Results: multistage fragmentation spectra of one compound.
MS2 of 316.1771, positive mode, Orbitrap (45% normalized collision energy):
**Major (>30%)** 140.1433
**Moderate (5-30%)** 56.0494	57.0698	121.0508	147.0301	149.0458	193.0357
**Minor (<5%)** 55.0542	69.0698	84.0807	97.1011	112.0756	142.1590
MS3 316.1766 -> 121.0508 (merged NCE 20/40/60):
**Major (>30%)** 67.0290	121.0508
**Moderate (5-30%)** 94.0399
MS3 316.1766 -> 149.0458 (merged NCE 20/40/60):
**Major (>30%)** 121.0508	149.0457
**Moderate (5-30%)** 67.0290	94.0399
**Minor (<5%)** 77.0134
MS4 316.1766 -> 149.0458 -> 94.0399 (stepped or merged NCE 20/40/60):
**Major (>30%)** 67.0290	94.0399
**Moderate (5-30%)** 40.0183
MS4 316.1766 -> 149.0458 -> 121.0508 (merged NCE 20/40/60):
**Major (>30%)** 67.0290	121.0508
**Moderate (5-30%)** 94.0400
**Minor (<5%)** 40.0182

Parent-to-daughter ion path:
C16H22N5O2+ -(C11H17NO2)-> C5H5N4+
C16H22N5O2+ -(C10H17NO)-> C6H5N4O+ -(C2HNO)-> C4H4N3+
C16H22N5O2+ -(C10H17NO)-> C6H5N4O+ -(CO)-> C5H5N4+
How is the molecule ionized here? [M+H]+
Formula: C16H21N5O2
Proposed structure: CC(C)(C)C1CCN(C(=O)c2nc3cncnc3[nH]c2=O)CC1
